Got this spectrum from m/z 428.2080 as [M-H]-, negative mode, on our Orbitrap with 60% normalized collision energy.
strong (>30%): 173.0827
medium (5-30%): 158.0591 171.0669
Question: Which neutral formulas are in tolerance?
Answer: C12H29ClF5N9 (-0.4 ppm), C17H31N7O4S (-1.3 ppm), C25H27N5O2 (-2.8 ppm), C19H40ClNO3S2 (+3.4 ppm), C14H33Cl2N9O2 (+4.3 ppm); 43 CHNOPSFCl formulas within 5 ppm
Question: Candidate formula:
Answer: C25H27N5O2
Question: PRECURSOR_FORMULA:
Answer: C25H26N5O2-
Question: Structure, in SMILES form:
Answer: Cn1cnnc1-c1cccc(NC(=O)C2CC3CCCCC3N2C(=O)c2ccccc2)c1
